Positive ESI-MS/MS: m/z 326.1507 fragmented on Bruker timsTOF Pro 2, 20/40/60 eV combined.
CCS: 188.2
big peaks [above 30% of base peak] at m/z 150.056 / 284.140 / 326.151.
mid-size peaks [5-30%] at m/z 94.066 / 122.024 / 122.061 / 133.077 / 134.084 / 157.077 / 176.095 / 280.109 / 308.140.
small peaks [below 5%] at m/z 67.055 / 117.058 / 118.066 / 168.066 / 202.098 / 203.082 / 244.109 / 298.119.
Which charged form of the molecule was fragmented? [M+H]+. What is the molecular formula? C18H19N3O3. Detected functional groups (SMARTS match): amide, benzene ring. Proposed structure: CC(=O)N1CCc2cc(NC(=O)c3coc(C4CCC4)n3)ccc21.
